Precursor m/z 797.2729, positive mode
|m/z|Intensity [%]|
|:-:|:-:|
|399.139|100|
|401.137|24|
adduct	[2M+H]+
neutral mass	398.1310
formula	C21H20ClFN4O
precursor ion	C42H41Cl2F2N8O2+
instrument	Bruker timsTOF Pro 2
collision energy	20 eV
ccs	273.2
